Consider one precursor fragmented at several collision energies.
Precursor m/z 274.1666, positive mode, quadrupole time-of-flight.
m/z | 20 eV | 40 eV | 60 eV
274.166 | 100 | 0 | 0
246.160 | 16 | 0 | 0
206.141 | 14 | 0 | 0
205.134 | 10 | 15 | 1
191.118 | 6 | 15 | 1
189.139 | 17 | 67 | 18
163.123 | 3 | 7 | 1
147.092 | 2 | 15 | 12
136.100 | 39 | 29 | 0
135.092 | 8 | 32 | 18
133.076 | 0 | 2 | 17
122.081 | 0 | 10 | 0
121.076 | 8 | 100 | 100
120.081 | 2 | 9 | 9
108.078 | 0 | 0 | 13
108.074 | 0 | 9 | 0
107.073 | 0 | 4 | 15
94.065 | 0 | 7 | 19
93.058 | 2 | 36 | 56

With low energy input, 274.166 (C14H20N5O+) is the prominent product ion; with high energy input, 121.076 (C7H9N2+) is.
Question: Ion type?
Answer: [M+H]+
Question: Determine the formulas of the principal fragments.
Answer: 206.141 C10H16N5+, 205.134 C12H17N2O+, 191.118 C11H15N2O+, 189.139 C12H17N2+, 147.092 C9H11N2+, 136.100 C8H12N2+, 135.092 C8H11N2+, 133.076 C8H9N2+
Question: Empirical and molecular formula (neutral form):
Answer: C14H19N5O
Question: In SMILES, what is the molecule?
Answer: Cc1cc(N2CCCC(O)(Cn3ccnn3)C2)ccn1
Question: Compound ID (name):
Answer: 1-(2-methylpyridin-4-yl)-3-[(1H-1,2,3-triazol-1-yl)methyl]piperidin-3-ol
